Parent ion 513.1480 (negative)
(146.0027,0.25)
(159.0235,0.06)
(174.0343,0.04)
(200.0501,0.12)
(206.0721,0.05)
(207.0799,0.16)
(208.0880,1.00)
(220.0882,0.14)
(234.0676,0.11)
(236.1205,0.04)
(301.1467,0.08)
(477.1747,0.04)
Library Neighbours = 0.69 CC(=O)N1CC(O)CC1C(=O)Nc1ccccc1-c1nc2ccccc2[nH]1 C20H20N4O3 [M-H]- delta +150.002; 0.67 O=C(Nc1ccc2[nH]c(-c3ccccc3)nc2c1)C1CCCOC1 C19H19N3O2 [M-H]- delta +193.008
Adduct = [M+Cl]-
Neutral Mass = 478.1787
Formula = C24H26N6O3S
Fragments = 220.0882 C14H10N3-; 208.0880 C13H10N3-; 146.0027 C3H4N3O2S-
Smiles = CCn1cnc(S(=O)(=O)N2CCCC(C(=O)Nc3ccc(-c4nc5ccccc5[nH]4)cc3)C2)c1
Name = N-[4-(1H-1,3-BENZODIAZOL-2-YL)PHENYL]-1-[(1-ETHYL-1H-IMIDAZOL-4-YL)SULFONYL]PIPERIDINE-3-CARBOXAMIDE
Instrument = Orbitrap ID-X
Collision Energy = 60% (normalized)
